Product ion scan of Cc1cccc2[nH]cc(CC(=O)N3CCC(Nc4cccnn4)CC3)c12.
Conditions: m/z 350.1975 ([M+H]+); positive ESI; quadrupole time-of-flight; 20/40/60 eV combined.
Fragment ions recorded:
82.066 (3%) = C5H8N+
84.081 (10%) = C5H10N+
96.056 (16%) = C4H6N3+
115.055 (3%) = C9H7+
143.073 (5%) = C10H9N+
144.081 (100%) = C10H10N+
162.103 (4%) = C9H12N3+
172.076 (17%) = C11H10NO+
179.129 (43%) = C9H15N4+
350.198 (66%) = C20H24N5O+
